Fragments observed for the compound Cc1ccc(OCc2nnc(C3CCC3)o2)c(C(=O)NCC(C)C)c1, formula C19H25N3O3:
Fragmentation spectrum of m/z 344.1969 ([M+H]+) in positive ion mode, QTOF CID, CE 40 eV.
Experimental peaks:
High (> 30 %): 215.0820 [C12H11N2O2+] 243.1131 [C14H15N2O2+]
Mid (5–30 %): 135.0450 [C8H7O2+]
Low (≤ 5 %): 81.0449 [C4H5N2+] 109.0768 [C6H9N2+] 134.0608 [C8H8NO+]
